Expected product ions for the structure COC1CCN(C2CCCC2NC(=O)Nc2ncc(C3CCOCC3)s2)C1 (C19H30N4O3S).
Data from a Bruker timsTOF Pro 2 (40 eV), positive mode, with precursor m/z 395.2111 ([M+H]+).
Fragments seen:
[70.0652 69 <C4H8N+> | 84.0810 34 <C5H10N+> | 102.0915 54 <C5H12NO+> | 166.1231 35 <C10H16NO+> | 168.1388 242 <C10H18NO+> | 179.1183 244 <C10H15N2O+> | 185.0750 169 <C8H13N2OS+> | 185.1657 50 <C10H21N2O+> | 211.0538 165 <C9H11N2O2S+> | 211.1447 999 <C11H19N2O2+> | 294.1272 59 <C14H20N3O2S+>]
